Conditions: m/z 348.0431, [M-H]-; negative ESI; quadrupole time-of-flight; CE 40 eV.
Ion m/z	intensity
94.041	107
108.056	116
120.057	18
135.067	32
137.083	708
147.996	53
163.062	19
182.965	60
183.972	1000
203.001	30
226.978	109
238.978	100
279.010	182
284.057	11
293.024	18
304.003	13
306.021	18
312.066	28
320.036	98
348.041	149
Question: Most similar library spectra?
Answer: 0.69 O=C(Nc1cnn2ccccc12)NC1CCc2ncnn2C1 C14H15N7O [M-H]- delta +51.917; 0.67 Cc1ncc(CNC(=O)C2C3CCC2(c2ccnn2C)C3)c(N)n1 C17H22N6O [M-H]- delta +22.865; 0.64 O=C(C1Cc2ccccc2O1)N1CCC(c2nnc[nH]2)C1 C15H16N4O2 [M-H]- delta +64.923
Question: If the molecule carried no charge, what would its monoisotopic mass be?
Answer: 349.0497
Question: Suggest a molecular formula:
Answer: C15H13Cl2N5O
Question: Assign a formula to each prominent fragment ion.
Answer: 279.010 C13H9Cl2N2O-; 183.972 C8H4Cl2N-; 137.083 C6H9N4-
Question: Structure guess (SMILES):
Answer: O=C(c1[nH]c2ccc(Cl)cc2c1Cl)N1CCC(c2nnc[nH]2)C1
Question: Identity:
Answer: 3,5-dichloro-2-[3-(4H-1,2,4-triazol-3-yl)pyrrolidine-1-carbonyl]-1H-indole
